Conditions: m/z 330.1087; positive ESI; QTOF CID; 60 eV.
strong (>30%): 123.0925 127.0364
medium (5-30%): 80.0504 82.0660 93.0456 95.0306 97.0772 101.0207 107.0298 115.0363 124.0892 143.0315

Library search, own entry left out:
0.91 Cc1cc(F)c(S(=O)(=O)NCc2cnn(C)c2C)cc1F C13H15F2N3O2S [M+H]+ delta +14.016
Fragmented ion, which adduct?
[M+H]+
Candidate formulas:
C15H21FNO2PS (-0.1 ppm), C14H17F2N3O2S (+1.4 ppm), C10H21Cl2N5O3 (-2.2 ppm), C19H20ClNS (+2.8 ppm); 60 CHNOPSFCl formulas within 10 ppm
Assigned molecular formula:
C14H17F2N3O2S
Q: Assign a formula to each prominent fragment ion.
127.0364 C7H5F2+; 115.0363 C6H5F2+; 97.0772 C5H9N2+
Name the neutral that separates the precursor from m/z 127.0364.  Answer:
C7H13N3O2S
Structure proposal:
n1cc(C(C)NS(=O)(=O)c2cc(C)c(F)cc2F)c(C)n1C
